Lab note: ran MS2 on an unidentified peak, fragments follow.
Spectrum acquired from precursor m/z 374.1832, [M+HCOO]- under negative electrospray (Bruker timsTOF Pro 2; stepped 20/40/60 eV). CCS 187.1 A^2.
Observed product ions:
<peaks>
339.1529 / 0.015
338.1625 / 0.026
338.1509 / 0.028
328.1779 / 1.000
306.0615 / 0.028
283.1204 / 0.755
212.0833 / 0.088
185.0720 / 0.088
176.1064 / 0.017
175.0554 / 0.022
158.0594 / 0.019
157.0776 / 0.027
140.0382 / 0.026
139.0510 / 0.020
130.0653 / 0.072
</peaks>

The [M+HCOO]- assignment implies a neutral mass of 374.1832 - 44.9982 = 329.1850 Da.
Candidates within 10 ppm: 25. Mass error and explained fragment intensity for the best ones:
C17H23N5O2 -0.5 ppm, 90%
C9H25ClFN9O -1.4 ppm, 83%
C9H27N7O4S +1.4 ppm, 85%
C12H24ClN9 +2.1 ppm, 80%
C17H23N5O2 accounts for the largest share of fragment intensity and is selected (-0.5 ppm, RDBE 9).
What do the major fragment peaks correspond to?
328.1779 C17H22N5O2-, loss of formic acid from the adduct (CH2O2)
283.1204 C15H15N4O2-, loss of C3H9NO2
212.0833 C12H10N3O-, loss of C6H14N2O3
185.0720 C11H9N2O-, loss of C7H15N3O3
Annotation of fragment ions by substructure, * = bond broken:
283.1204 *C(=O)C(C)NC(=O)NCc1cccc(-c2cnn(C)c2)c1
212.0833 *C(=O)NCc1cccc(-c2cnn(C)c2)c1
Note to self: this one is CC(NC(=O)NCc1cccc(-c2cnn(C)c2)c1)C(=O)N(C)C, C17H23N5O2.
